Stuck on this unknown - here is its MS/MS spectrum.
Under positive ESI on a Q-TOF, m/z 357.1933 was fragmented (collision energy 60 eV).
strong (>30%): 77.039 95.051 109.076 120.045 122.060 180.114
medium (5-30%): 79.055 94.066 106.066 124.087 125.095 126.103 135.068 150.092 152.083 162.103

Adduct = [M+H]+
Neutral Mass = 356.1848
Precursor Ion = C19H25N4O3+
Fragments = 122.060 C7H8NO+; 120.045 C7H6NO+; 95.051 C6H7O+
Diagnostic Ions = 77.039 = phenyl
Formula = C19H24N4O3
Rdbe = 10
Groups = amide; lactam; benzene ring; pyrazole
Smiles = CCOc1ccccc1N1CC(C(=O)Nc2c(C)nn(C)c2C)CC1=O
